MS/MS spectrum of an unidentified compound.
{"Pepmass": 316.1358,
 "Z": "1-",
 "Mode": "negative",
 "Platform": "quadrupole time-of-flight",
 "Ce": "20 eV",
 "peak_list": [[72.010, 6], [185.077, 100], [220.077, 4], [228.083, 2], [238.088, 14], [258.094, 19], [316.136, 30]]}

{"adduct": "[M-H]-", "fragments": "258.094 C15H13FNO2-; 238.088 C15H12NO2-; 220.077 C15H10NO-; 185.077 C13H10F-; 72.010 C2H2NO2-", "formula": "C18H20FNO3", "smiles": "Fc1ccc(C(NC(=O)C(O)C(C)(C)O)c2ccccc2)cc1"}
